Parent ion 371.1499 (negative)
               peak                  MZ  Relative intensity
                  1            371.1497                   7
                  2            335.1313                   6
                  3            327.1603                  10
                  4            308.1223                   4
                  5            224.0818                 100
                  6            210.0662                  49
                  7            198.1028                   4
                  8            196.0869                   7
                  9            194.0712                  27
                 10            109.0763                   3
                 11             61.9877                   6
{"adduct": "[M-H]-", "neutral_mass": "372.1586", "formula": "C22H20N4O2", "precursor_ion": "C22H19N4O2-", "fragments": "327.1603 C21H19N4-; 224.0818 C13H10N3O-; 210.0662 C12H8N3O-; 196.0869 C12H10N3-; 194.0712 C12H8N3-", "smiles": "Cc1cccc(NC(=O)Cn2c(=O)n(-c3ccccc3)c3ncccc32)c1C", "instrument": "Orbitrap ID-X", "collision_energy": "30% (normalized)"}
